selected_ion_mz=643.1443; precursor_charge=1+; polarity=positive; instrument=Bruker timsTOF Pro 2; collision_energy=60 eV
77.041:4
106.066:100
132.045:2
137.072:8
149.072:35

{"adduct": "[2M+H]+", "formula": "C15H13ClFN3O2", "precursor_ion": "C30H27Cl2F2N6O4+", "smiles": "NC(=O)Nc1ccc(CNC(=O)c2ccc(F)cc2Cl)cc1"}
